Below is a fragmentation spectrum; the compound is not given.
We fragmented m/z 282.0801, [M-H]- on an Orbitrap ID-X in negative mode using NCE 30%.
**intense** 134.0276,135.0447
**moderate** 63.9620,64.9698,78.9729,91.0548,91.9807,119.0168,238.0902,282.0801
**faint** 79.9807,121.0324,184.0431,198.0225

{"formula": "C13H17NO4S", "smiles": "c1ccc(C(=O)O)cc1CCNS(=O)(=O)CC1CC1"}
